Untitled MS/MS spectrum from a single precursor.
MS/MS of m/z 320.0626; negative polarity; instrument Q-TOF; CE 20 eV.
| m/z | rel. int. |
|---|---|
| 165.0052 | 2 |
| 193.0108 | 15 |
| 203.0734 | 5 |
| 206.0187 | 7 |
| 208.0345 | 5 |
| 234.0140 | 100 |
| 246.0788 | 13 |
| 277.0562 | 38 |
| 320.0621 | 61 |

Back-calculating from [M-H]-, 320.0626 + 1.0073 yields a neutral mass of 321.0699 Da.
10 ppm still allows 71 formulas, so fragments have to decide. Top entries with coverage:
C14H16N3O2PS -0.6 ppm, 99%
C7H20ClN5O3S2 +0.8 ppm, 100%
C13H12FN5O2S +0.9 ppm, 100%
C16H11N5OS +4.5 ppm, 99%
C8H12F5N5OS +5.0 ppm, 100%
C13H12FN5O2S and C7H20ClN5O3S2 explain the fragments about equally well. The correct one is C13H12FN5O2S (+0.9 ppm, RDBE 10).
Formulas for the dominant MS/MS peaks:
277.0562 C12H10FN4OS-, loss of isocyanic acid (CHNO)
234.0140 C10H5FN3OS-, loss of C3H6N2O
208.0345 C9H7FN3S-, loss of C4H4N2O2
206.0187 C9H5FN3S-, loss of C4H6N2O2
Best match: 1-(2-{[5-(2-fluorophenyl)-4H-1,2,4-triazol-3-yl]sulfanyl}acetyl)imidazolidin-2-one (C13H12FN5O2S), SMILES O=C(CSc1nnc(-c2ccccc2F)[nH]1)N1CCNC1=O
